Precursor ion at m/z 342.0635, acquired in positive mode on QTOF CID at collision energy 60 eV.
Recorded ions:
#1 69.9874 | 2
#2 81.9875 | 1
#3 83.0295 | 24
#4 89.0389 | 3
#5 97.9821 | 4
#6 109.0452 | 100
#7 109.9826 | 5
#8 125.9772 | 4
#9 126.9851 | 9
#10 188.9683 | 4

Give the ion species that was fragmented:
[M+H]+
Formula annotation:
C15H16FNO3S2
Which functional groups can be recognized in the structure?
amide, benzene ring, thiophene, aryl fluoride
Annotation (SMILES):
CCN(Cc1cccc(F)c1)C(=O)c1sccc1S(C)(=O)=O
